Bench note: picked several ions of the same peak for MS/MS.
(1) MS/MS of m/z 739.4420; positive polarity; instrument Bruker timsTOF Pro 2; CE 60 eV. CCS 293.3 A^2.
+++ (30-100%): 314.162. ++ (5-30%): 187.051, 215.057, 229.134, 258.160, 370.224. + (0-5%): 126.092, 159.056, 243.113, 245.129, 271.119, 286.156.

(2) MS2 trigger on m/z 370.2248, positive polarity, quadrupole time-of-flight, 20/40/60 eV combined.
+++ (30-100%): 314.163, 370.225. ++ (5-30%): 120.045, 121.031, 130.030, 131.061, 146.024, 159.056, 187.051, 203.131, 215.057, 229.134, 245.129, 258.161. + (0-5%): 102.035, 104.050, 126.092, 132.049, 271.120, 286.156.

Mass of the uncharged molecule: 369.2174 from 739.4420 as [2M+H]+, 369.2175 from 370.2248 as [M+H]+.
1. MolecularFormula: C20H27N5O2
2. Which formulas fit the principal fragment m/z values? from the [2M+H]+ precursor, 370.224 C20H28N5O2+; 314.162 C16H20N5O2+; 229.134 C14H17N2O+; 215.057 C10H7N4O2+; 187.051 C10H7N2O2+
3. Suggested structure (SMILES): CC1CCCCN1C(=O)c1ccc(NC(=O)c2cn(C(C)(C)C)nn2)cc1
4. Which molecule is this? 1-tert-butyl-N-[4-(2-methylpiperidine-1-carbonyl)phenyl]-1H-1,2,3-triazole-4-carboxamide
